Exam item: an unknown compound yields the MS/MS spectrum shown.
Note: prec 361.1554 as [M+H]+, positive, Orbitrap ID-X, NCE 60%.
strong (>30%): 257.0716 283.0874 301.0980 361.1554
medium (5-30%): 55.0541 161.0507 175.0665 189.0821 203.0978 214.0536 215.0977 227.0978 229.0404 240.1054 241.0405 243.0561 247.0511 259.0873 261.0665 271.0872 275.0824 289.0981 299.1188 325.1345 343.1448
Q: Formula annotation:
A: C19H21FN2O4
Q: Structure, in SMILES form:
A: CC1CCc2c(N3CCC(O)CC3)c(F)cc3c(=O)c(C(=O)O)cn1c23
Q: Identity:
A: nadifloxacin
